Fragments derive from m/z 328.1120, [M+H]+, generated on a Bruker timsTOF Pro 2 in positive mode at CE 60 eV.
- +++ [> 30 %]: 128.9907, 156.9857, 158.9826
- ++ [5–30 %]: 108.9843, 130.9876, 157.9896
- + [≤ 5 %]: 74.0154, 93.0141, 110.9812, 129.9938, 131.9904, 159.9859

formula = C16H19ClFNO3
smiles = O=C(c1c(F)cccc1Cl)N1CCC(OC2CCOC2)CC1
